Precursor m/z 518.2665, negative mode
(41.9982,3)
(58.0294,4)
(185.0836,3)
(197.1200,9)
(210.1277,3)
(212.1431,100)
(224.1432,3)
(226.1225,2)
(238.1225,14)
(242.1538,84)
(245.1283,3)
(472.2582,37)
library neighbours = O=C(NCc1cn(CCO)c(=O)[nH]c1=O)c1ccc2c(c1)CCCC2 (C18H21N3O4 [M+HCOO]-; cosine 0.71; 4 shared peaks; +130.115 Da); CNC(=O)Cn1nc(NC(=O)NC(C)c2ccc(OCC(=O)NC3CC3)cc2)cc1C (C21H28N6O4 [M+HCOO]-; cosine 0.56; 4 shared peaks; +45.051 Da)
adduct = [M+HCOO]-
formula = C29H35N3O3
precursor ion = C30H36N3O5-
fragments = 242.1538 C16H20NO-, 58.0294 C2H4NO-
smiles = CCc1cccc2c3c([nH]c12)C(CC)(CC(=O)NCC1CC(=O)N(Cc2ccccc2)C1)OCC3
instrument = Orbitrap ID-X, MSn scans merged into one pseudo-MS2
collision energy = stepped or merged NCE 15/20/40/60
